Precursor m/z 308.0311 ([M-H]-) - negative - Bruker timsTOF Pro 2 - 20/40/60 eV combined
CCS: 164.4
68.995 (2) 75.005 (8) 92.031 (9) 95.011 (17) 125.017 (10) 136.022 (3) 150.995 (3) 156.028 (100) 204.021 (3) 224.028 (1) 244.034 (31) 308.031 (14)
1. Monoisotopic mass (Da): 309.0380
2. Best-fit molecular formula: C12H11ClF3NO3
3. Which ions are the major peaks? 244.034 C11H9ClF2NO-; 156.028 C4H5F3NO2-; 125.017 C7H6Cl-; 95.011 C3H2F3-; 92.031 C3H4F2N-
4. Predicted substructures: carboxylic acid; amide; benzene ring; trifluoromethyl; aryl chloride
5. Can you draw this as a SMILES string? O=C(O)CC(NC(=O)Cc1cccc(Cl)c1)C(F)(F)F
